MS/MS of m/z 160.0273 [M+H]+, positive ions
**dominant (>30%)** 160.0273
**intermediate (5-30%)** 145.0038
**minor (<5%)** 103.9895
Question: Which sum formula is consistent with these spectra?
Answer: C5H6ClN3O
Question: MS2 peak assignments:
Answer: 145.0038 C4H4ClN3O+
Question: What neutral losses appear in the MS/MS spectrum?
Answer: CH3 (a methyl radical) to 145.0038
Question: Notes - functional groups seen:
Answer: methoxy; aryl chloride
Question: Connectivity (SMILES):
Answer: COc1cc(Cl)nnc1N
Question: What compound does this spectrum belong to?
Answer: 6-Chloro-4-methoxypyridazin-3-amine
Question: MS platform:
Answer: Orbitrap ID-X
Question: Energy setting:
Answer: NCE 20%
